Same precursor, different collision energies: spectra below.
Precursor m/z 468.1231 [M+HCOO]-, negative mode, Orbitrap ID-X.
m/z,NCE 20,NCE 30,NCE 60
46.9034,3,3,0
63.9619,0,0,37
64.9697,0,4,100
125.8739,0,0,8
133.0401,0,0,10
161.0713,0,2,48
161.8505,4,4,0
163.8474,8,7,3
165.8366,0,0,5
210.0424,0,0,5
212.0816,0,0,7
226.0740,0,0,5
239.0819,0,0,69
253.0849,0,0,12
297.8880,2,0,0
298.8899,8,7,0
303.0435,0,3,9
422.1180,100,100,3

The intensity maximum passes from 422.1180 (C22H20N3O4S-) at low energy to 64.9697 (HO2S-) at high energy.
{"fragments": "422.1180 C22H20N3O4S-, 239.0819 C14H11N2O2-, 64.9697 HO2S-, 63.9619 O2S-", "formula": "C22H21N3O4S", "smiles": "CCN1C(=O)c2cc(S(=O)(=O)NCc3cccc(C)c3)ccc2Oc2cccnc21"}
